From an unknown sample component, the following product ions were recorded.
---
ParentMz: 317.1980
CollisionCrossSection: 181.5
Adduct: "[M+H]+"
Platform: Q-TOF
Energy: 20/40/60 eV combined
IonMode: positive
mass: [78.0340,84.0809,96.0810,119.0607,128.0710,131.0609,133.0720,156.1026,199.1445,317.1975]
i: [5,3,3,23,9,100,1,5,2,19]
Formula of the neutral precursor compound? C17H24N4O2
Suggested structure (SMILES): C(C)OC(=O)N(C)C1CCN(Cc2cnc3ccccn23)CC1
